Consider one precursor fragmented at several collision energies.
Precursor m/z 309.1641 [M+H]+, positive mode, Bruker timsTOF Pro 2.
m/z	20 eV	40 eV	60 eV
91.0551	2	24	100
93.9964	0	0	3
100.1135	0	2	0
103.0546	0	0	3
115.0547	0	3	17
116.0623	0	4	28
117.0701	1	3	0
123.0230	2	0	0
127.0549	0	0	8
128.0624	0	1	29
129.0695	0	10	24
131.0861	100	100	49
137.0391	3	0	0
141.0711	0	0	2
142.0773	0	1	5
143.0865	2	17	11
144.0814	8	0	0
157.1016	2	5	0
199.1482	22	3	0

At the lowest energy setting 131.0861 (C10H11+) is the base peak; at the highest, 91.0551 (C7H7+) is.
Formula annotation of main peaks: 131.0861 C10H11+, 129.0695 C10H9+, 128.0624 C10H8+, 116.0623 C9H8+, 115.0547 C9H7+, 91.0551 C7H7+. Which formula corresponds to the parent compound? C16H24N2O2S. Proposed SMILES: c1ccc2c(c1)CC(NS(=O)(=O)N(C)C(C)C1CC1)CC2.
